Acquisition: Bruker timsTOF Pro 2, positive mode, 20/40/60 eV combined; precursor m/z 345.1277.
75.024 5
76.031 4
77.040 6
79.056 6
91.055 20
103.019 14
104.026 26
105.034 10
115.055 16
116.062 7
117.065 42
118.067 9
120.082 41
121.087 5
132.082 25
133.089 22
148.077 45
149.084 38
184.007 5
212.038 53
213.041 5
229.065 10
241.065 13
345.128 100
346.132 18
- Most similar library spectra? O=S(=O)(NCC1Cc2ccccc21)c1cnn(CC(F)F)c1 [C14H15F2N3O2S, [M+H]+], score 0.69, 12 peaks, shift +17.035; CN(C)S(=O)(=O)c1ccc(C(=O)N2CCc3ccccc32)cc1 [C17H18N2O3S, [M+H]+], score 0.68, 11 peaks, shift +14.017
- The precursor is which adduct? [M+H]+
- Formula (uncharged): C18H20N2O3S
- Label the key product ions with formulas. 212.038 C9H10NO3S+; 149.084 C9H11NO+; 148.077 C9H10NO+; 120.082 C8H10N+; 104.026 C7H4O+
- Groups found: amide; sulfonamide; benzene ring
- Tentative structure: CN(C)C(=O)c1ccc(S(=O)(=O)NCC2Cc3ccccc32)cc1
